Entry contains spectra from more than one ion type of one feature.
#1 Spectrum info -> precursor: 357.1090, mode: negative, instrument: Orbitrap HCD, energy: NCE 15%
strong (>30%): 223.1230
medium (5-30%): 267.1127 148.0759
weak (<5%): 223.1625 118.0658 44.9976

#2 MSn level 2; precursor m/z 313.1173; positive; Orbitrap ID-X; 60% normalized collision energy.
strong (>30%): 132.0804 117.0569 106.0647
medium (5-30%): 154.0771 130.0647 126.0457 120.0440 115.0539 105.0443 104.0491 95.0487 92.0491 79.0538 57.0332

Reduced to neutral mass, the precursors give 312.1108 from 357.1090 as [M+HCOO]-, 312.1100 from 313.1173 as [M+H]+.
Elemental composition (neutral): C17H16N2O4
What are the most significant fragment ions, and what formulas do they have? from the [M+HCOO]- precursor, 267.1127 C16H15N2O2-; 223.1230 C15H15N2-; 118.0658 C8H8N-; 44.9976 CHO2-
Proposed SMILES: O=C(Nc1ccccc1)OCC1CN(c2ccccc2)C(=O)O1
